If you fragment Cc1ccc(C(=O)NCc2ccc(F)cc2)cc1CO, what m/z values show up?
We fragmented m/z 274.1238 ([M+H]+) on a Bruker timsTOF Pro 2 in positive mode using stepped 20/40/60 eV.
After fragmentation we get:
83.0291 [13], 109.0451 [100], 148.0761 [3], 149.0601 [14],
274.1244 [14]
Collision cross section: 167.3
